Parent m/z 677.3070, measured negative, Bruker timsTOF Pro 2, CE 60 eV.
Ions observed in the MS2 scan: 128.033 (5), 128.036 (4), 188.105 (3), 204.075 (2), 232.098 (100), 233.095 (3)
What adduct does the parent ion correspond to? [2M-H]-. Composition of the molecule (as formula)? C19H21N3O3. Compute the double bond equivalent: 11. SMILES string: O=C(Nc1cnccc1CO)C1CC(=O)N(CCc2ccccc2)C1. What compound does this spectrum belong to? N-[4-(hydroxymethyl)pyridin-3-yl]-5-oxo-1-(2-phenylethyl)pyrrolidine-3-carboxamide.
